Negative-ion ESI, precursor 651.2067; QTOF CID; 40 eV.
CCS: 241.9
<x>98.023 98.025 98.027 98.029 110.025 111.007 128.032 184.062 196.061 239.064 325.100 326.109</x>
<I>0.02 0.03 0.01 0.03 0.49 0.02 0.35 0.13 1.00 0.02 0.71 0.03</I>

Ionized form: [2M-H]-. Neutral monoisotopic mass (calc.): 326.1078. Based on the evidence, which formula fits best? C15H16F2N2O4. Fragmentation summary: 196.061 C9H10NO4-, 184.062 C8H10NO4-, 128.032 C6H4F2N-. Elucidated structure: O=C(O)CCCNC(=O)C1CC(=O)N(c2cc(F)cc(F)c2)C1.
